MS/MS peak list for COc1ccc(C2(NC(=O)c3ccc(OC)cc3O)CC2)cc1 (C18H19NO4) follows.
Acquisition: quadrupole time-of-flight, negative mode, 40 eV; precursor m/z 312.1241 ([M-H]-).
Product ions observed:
{"moz": [108.0225, 118.0298, 122.0368, 135.0083, 135.0451, 136.0173, 144.0446, 146.0616, 224.0476, 236.0717, 239.0711, 262.0512, 264.0673, 282.0777],
 "y": [60, 100, 15, 34, 38, 57, 18, 94, 12, 11, 10, 16, 97, 43],
 "label": ["C6H4O2-", "C7H4NO-", "C7H6O2-", "C7H3O3-", "C8H7O2-", "", "C9H6NO-", "C9H8NO-", "", "C15H10NO2-", "C15H11O3-", "", "C16H10NO3-", "C16H12NO4-"]}
Collision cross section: 183.3
